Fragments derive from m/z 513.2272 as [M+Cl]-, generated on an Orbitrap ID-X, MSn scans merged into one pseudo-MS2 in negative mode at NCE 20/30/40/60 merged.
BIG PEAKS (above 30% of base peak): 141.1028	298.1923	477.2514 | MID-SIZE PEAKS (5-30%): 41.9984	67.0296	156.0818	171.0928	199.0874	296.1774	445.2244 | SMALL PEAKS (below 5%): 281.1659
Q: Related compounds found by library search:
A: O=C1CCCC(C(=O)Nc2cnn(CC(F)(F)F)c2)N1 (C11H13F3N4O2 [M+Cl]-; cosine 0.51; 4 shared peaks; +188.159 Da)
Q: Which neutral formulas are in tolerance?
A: C27H34N4O4 (-0.4 ppm), C16H35F4N8O2P (+4.4 ppm), C20H39N4O7P (+4.5 ppm); 77 CHNOPSFCl formulas within 5 ppm
Q: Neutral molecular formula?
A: C27H34N4O4
Q: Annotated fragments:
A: 477.2514 C27H33N4O4-; 445.2244 C26H29N4O3-; 298.1923 C18H24N3O-; 296.1774 C18H22N3O-; 199.0874 C12H11N2O-; 171.0928 C11H11N2-; 141.1028 C7H13N2O-; 41.9984 CNO-
Q: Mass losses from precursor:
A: ClH (hydrogen chloride) to 477.2514
Q: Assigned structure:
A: COC(=O)c1c(C)[nH]c(C(=O)N2CCC(CC(=O)NCCc3c[nH]c4ccc(C)cc34)CC2)c1C
